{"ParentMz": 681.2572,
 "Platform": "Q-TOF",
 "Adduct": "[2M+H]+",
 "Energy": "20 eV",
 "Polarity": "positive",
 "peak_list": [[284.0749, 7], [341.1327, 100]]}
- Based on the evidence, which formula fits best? C19H20N2O2S
- Annotate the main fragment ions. 284.0749 C16H14NO2S+
- Elucidated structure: O=C(NC1CC1)c1ccc(CNC(=O)c2sccc2C2CC2)cc1
